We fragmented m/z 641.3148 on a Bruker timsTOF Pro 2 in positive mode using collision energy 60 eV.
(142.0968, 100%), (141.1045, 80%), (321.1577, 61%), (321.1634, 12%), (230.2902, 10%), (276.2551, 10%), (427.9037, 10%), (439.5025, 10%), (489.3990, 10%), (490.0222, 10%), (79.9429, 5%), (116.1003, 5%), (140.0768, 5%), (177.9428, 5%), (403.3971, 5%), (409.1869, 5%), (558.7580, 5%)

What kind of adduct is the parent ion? [2M+H]+. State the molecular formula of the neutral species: C17H21FN2O3. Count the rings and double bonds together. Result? 8. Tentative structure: COc1ccc(CCC(=O)N2CCCC3C(=O)NCC32)cc1F.
